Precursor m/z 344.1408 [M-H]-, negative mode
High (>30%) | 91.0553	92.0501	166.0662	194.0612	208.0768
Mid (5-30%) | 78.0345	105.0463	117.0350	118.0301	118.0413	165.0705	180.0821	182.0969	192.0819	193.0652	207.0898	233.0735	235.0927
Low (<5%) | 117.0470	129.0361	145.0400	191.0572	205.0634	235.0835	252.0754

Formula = C21H19N3O2
Fragments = 194.0612 C13H8NO-; 166.0662 C12H8N-; 92.0501 C6H6N-
Smiles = C(=O)(Nc1ccccc1C(=O)NCc1cccnc1)c1ccccc1C
Name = 2-methyl-N-(2-{[(pyridin-3-yl)methyl]carbamoyl}phenyl)benzamide
Instrument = Bruker timsTOF Pro 2
Collision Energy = 60 eV
Ccs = 182.3
